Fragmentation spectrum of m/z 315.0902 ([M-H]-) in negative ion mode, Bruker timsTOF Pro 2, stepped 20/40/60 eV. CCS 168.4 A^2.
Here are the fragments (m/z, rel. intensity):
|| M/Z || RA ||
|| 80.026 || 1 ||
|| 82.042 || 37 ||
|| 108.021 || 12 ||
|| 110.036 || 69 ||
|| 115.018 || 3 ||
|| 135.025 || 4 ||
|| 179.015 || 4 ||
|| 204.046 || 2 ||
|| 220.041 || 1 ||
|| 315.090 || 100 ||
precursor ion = C15H12FN4O3-
fragments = 135.025 C8H4FO-; 110.036 C4H4N3O-; 108.021 C4H2N3O-
formula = C15H13FN4O3
smiles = O=C(c1ccc(F)c2occc12)N1CCOCC1c1nc[nH]n1
